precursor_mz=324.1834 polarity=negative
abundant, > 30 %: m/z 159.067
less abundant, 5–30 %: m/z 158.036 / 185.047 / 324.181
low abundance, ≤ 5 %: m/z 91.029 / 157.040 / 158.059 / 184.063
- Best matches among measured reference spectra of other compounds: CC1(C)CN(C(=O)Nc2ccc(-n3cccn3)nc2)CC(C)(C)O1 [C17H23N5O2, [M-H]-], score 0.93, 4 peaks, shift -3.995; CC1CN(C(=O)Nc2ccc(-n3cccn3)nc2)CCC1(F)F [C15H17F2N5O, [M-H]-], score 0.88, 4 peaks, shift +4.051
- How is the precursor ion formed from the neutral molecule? [M-H]-
- Exact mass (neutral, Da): 325.1903
- Composition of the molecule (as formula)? C18H23N5O
- Any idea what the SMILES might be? CC(C)C1N(C(=O)Nc2ccc(-n3cccn3)nc2)CC12CCC2
- Instrument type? Bruker timsTOF Pro 2
- CE: 40 eV
- Collision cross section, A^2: 198.1
